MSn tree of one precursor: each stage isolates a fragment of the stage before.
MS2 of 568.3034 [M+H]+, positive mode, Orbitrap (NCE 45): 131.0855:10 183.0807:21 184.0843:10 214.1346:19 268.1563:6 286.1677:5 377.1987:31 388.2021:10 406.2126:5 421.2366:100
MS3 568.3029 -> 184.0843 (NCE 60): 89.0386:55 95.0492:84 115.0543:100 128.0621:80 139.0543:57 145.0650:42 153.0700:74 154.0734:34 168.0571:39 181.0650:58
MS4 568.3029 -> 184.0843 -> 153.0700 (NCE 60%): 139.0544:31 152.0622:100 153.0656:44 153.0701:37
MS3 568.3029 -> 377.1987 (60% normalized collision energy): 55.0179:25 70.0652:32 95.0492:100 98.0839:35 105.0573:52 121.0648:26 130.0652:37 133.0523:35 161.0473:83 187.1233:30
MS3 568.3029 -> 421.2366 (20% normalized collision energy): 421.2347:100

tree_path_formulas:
C32H38N7O3+ -(C9H9NO)-> C23H29N6O2+
1. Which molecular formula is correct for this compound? C32H37N7O3
2. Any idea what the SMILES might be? COc1ccc(N(C(=O)Nc2c(C)cccc2C)c2cc(Nc3ccc(N4CCN(C)CC4)cc3)ncn2)c(OC)c1
3. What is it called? HG-9-91-01
